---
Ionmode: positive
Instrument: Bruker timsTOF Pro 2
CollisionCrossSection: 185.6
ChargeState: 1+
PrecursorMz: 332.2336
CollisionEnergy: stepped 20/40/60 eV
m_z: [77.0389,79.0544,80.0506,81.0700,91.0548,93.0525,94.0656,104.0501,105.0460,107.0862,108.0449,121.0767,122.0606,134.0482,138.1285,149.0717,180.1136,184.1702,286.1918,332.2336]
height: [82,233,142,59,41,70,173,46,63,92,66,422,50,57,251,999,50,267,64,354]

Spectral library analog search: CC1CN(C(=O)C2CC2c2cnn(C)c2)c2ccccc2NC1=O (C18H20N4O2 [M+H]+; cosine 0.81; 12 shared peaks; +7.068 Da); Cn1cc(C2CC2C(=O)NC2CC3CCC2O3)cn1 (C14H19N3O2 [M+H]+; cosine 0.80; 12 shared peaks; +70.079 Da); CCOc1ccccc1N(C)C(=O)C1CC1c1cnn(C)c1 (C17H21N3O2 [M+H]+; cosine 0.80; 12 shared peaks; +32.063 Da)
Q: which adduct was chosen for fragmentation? [M+H]+
Possible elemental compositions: C19H29N3O2 (+1.0 ppm), C9H27F2N9O2 (+2.3 ppm), C14H29F4N3O (+5.0 ppm); 13 CHNOPSFCl formulas within 10 ppm
Formula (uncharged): C19H29N3O2
Peak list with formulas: 184.1702 C11H22NO+; 149.0717 C8H9N2O+; 138.1285 C9H16N+; 121.0767 C7H9N2+; 79.0544 C6H7+
Annotated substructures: amide; pyrazole
Resolved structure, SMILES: CCOC1CC(N(C)C(=O)C2CC2c2cnn(C)c2)C12CCCC2
